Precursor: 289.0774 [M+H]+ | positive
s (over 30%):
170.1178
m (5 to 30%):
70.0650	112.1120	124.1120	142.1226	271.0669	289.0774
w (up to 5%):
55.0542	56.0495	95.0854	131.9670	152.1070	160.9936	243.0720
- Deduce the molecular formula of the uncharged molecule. C12H17ClN2O2S
- Which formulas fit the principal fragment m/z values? 271.0669 C12H16ClN2OS+, 170.1178 C9H16NO2+, 142.1226 C8H16NO+, 124.1120 C8H14N+, 112.1120 C7H14N+, 70.0650 C4H8N+, 55.0542 C4H7+
- Which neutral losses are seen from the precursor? H2O (water) to 271.0669
- Which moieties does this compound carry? carboxylic acid, tertiary amine, piperidine, thiazole, aryl chloride
- Structure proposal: CCC1(C(=O)O)CCN(Cc2ncc(Cl)s2)CC1
- Exam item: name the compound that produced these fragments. 1-[(5-chloro-1,3-thiazol-2-yl)methyl]-4-ethylpiperidine-4-carboxylic acid
- Which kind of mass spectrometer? Orbitrap ID-X
- Which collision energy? stepped or merged NCE 20/30/60
